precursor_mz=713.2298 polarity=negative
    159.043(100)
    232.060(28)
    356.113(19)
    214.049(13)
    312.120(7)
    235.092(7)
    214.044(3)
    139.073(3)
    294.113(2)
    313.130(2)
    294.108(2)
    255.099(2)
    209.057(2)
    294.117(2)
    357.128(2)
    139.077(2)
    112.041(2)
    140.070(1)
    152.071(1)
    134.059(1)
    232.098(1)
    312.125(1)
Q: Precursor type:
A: [2M-H]-
Q: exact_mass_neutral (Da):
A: 357.1188
Q: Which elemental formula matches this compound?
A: C17H18F3NO4
Q: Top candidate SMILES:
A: O=C(O)CN(Cc1ccc(C(F)(F)F)cc1)C(=O)C1CC2CCC1O2
Q: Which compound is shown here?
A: 2-(1-{7-oxabicyclo[2.2.1]heptan-2-yl}-N-{[4-(trifluoromethyl)phenyl]methyl}formamido)acetic acid
Q: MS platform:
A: Bruker timsTOF Pro 2
Q: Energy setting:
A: 60 eV
Q: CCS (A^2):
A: 259.3
